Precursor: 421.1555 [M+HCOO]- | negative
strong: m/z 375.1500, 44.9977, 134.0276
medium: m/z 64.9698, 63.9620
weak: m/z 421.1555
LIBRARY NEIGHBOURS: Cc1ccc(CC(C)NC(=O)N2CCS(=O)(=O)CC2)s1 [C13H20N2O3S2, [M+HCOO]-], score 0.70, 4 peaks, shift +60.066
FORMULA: C18H24N4O3S
NEUTRAL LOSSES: CH2O2 (formic acid from the adduct) to 375.1500
GROUPS: amide, sulfonamide, benzene ring, pyrrolidine, pyrazole
SMILES: Cn1cc(CCCNC(=O)c2cccc(S(=O)(=O)N3CCCC3)c2)cn1
INSTRUMENT: Orbitrap ID-X
COLLISION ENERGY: merged NCE 15/20/60
